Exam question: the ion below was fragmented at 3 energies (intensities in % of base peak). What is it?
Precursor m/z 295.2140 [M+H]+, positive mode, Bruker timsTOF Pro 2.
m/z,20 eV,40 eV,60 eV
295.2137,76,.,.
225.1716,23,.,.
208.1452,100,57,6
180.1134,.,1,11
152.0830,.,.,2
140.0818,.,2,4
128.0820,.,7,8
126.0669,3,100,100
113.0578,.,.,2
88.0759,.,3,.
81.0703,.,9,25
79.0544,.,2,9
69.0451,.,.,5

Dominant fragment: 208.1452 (C11H18N3O+) at low energy, 126.0669 (C5H8N3O+) at high energy.
fragments	225.1716 C11H21N4O+; 208.1452 C11H18N3O+; 180.1134 C9H14N3O+; 126.0669 C5H8N3O+; 81.0703 C6H9+
formula	C15H26N4O2
smiles	CC(C)C(=O)NC1CCCCC1Cc1nn(C)c(=O)n1C
